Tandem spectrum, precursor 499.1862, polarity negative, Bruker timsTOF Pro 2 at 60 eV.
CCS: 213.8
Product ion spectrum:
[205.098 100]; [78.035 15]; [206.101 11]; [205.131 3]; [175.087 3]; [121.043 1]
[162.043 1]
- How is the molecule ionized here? [2M-H]-
- MolecularFormula: C12H14N2O4
- MS2 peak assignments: 205.098 C11H13N2O2-, 78.035 C5H4N-
- Substructure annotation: carboxylic acid, amide, pyridine
- Assigned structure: c1cnc(C(=O)O)cc1C(=O)NC1(C)CCOC1
